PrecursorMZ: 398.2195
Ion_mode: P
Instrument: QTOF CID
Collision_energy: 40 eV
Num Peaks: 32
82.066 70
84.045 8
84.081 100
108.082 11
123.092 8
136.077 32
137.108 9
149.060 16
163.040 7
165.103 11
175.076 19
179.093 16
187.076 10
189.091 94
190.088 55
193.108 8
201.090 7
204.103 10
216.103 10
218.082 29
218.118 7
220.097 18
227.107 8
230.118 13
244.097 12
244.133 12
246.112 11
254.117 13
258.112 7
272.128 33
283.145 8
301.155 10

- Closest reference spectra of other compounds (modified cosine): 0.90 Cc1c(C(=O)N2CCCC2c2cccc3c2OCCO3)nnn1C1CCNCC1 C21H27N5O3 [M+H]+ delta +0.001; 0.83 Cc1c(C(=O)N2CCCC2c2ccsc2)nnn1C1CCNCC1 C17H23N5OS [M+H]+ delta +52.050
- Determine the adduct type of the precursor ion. [M+H]+
- What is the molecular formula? C21H27N5O3
- Anyone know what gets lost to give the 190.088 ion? C10H16N4O
- Equivalents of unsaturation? 11
- Annotation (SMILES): Cc1c(C(=O)N2CCCC2c2ccc3c(c2)OCCO3)nnn1C1CCNCC1
